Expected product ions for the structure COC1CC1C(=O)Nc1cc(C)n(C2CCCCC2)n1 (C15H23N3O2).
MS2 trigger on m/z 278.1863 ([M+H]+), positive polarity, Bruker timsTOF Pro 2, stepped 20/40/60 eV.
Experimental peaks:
> 30 % | 136.0875 [C7H10N3+], 164.0824 [C8H10N3O+], 246.1605 [C14H20N3O+], 278.1870 [C15H24N3O2+]
5–30 % | 98.0718 [C4H8N3+], 108.0561 [C5H6N3+], 109.0764 [C6H9N2+], 196.1085 [C9H14N3O2+]
CCS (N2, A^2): 171.4
